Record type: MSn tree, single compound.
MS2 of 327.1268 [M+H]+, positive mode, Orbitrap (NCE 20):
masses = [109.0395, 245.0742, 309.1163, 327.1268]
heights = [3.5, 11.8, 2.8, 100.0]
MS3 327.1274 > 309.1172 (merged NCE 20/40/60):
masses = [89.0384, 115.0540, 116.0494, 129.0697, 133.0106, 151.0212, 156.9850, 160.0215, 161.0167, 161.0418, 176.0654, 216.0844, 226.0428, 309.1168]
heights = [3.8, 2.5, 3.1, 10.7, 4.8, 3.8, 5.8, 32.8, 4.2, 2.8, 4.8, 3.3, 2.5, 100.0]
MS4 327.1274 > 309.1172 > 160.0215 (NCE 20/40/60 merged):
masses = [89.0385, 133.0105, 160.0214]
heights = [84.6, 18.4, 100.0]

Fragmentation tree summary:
C17H19N4OS+ -(H2O)-> C17H17N4S+ -(C8H11N3)-> C9H6NS+
- Which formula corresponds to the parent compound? C17H18N4OS
- Please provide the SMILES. CC(C)c1ccc(-c2csc(NC(=O)c3ccnn3C)n2)cc1
